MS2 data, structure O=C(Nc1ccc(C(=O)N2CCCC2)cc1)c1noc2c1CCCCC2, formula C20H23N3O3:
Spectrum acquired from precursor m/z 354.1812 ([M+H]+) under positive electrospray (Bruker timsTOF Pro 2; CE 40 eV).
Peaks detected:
s [>30%]: m/z 146.0241 217.0976 283.1080 164.0711
m [5-30%]: m/z 98.0602 120.0445 354.1809 190.1104
CCS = 196.6
